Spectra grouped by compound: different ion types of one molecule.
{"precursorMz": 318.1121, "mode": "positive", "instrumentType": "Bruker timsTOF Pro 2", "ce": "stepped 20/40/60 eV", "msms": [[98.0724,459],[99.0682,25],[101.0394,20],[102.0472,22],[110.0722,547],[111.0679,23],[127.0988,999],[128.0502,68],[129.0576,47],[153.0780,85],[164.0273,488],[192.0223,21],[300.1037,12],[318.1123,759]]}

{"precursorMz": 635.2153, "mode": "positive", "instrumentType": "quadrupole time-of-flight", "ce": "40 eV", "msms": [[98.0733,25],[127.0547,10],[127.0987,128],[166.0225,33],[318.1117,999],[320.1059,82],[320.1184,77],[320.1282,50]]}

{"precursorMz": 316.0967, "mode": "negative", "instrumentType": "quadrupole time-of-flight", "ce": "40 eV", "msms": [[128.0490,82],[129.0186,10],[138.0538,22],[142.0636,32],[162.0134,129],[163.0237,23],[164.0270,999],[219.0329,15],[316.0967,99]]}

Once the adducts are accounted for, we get 317.1048 from 318.1121 as [M+H]+, 317.1040 from 635.2153 as [2M+H]+, 317.1040 from 316.0967 as [M-H]-.
{"formula": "C15H16ClN5O", "fragments": "from the [M-H]- precursor, 164.0270 C9H7ClN-, 142.0636 C10H8N-, 128.0490 C9H6N-", "smiles": "Cc1nnc(CNC(=O)Cc2c[nH]c3cc(Cl)ccc23)n1C"}
